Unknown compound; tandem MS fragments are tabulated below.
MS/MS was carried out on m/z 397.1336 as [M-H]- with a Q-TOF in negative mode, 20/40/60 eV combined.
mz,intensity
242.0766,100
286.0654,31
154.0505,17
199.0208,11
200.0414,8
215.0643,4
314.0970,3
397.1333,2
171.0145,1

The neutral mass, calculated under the [M-H]- assumption, is 397.1336 + 1.0073 = 398.1409 Da.
146 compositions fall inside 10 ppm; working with C20H22N4O3S (-1.0 ppm; RDBE 12).
Candidate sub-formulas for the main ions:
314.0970 C16H16N3O2S-, loss of C4H5NO
286.0654 C14H12N3O2S-, loss of C6H9NO
242.0766 C13H12N3S-, loss of C7H9NO3
154.0505 C7H8NO3-, loss of C13H13N3S
With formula C20H22N4O3S, the structure that explains the spectrum is C=CCNC(=O)C(C)OC(=O)c1cc(-c2cccs2)nc2c1cnn2C(C)C.
